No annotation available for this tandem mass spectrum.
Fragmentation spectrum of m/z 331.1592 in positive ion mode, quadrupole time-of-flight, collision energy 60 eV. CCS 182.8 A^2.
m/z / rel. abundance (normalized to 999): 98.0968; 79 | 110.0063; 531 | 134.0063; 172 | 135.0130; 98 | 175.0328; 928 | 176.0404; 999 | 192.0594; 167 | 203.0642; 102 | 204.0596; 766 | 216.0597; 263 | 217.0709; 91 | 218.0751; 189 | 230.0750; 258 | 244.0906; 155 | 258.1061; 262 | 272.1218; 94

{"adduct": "[M+H]+", "formula": "C17H22N4OS", "smiles": "CC(=O)NCC1CCN(c2cc(C)nc(-c3cccs3)n2)CC1", "name": "N-({1-[6-methyl-2-(thiophen-2-yl)pyrimidin-4-yl]piperidin-4-yl}methyl)acetamide"}
